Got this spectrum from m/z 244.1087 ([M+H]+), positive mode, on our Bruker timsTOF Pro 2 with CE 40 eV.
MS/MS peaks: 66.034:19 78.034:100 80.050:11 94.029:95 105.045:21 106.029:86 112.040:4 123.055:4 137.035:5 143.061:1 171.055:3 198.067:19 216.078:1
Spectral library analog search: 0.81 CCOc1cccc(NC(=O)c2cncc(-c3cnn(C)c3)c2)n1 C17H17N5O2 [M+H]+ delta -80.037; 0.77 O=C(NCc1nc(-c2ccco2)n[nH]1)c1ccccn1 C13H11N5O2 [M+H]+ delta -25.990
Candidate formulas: C5H15ClFN7O (+1.5 ppm), C13H13N3O2 (+2.7 ppm), C12H18ClNO2 (-4.9 ppm), C10H17ClF3N (+5.2 ppm), C8H19FNO4P (-8.8 ppm); 14 CHNOPSFCl formulas within 10 ppm
Assigned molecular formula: C13H13N3O2
Major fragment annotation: 198.067 C11H8N3O+; 137.035 C6H5N2O2+; 106.029 C6H4NO+; 105.045 C6H5N2+; 94.029 C5H4NO+; 80.050 C5H6N+; 78.034 C5H4N+; 66.034 C4H4N+
Functional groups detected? amide, pyridine
Assigned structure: CCOc1cccc(NC(=O)c2cccnc2)n1
